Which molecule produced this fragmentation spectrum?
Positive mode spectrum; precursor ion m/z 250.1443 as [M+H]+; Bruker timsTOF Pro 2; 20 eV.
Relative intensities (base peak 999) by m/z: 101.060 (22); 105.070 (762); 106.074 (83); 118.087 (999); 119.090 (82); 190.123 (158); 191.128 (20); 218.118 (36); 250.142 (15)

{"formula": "C14H19NO3", "smiles": "COC(=O)C(C)(C)NC(=O)Cc1ccccc1C"}
